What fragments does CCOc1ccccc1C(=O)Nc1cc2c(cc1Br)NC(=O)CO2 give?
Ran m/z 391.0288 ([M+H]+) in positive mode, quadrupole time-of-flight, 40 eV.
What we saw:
164.0584 102
149.0606 446
131.0496 236
121.0655 999
121.0291 672
103.0546 113
93.0701 123
93.0338 52
91.0548 47
77.0388 47
